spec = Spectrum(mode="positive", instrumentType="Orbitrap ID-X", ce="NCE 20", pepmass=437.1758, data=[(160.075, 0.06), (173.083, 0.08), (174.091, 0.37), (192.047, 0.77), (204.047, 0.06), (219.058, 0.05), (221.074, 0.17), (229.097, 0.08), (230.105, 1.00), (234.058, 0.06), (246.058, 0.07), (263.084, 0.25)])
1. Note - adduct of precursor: [M+H]+
2. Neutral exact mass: 436.1681
3. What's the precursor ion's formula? C22H25N6O2S+
4. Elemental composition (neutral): C22H24N6O2S
5. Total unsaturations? 14
6. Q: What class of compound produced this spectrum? Azoles / Tetrazoles
7. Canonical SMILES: c1(-n2nnnc2SCC(=O)NCCc2c[nH]c3cc(OC)ccc23)ccccc1CC
